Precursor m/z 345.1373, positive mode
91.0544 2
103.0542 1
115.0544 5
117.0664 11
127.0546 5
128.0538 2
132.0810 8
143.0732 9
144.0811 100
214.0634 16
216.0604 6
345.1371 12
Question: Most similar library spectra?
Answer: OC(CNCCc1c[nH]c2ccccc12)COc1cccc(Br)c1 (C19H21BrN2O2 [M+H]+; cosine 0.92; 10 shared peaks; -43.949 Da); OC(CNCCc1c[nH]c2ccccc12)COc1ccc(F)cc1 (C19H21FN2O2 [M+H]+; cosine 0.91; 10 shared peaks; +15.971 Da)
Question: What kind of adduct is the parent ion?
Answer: [M+H]+
Question: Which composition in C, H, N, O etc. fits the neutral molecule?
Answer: C19H21ClN2O2
Question: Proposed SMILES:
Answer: OC(CNCCc1c[nH]c2ccccc12)COc1ccc(Cl)cc1
Question: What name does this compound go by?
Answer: 1-(4-chlorophenoxy)-3-{[2-(1H-indol-3-yl)ethyl]amino}propan-2-ol
Question: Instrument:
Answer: Bruker timsTOF Pro 2
Question: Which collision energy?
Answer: stepped 20/40/60 eV
Question: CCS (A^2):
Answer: 179.1
